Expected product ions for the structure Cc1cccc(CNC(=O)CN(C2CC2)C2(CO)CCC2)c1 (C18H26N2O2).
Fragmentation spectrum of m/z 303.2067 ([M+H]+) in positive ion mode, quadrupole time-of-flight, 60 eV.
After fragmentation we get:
m/z	intensità	assegnazione
105.071	100	C8H9+
77.039	32	C6H5+
79.054	29	C6H7+
103.055	21	C8H7+
70.065	3	C4H8N+
67.055	3	C5H7+
Collision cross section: 177.9
